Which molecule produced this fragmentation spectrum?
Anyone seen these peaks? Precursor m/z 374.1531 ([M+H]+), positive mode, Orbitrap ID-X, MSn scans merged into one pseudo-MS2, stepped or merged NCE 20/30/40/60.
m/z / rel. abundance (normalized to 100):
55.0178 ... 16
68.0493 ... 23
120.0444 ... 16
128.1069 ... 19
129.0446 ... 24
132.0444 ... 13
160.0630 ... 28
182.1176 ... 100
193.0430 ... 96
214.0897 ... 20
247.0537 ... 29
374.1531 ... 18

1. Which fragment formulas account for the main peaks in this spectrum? 247.0537 C12H11N2O2S+, 193.0430 C9H9N2OS+, 182.1176 C10H16NO2+, 160.0630 C9H8N2O+, 129.0446 C8H5N2+
2. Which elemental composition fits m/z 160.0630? C9H8N2O+
3. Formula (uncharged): C19H23N3O3S
4. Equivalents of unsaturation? 10
5. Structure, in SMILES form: O=C(CCSCc1nc(=O)c2ccccc2[nH]1)N1C2CCC1CC(O)C2
6. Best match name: 2-{[(3-{3-hydroxy-8-azabicyclo[3.2.1]octan-8-yl}-3-oxopropyl)sulfanyl]methyl}-3,4-dihydroquinazolin-4-one
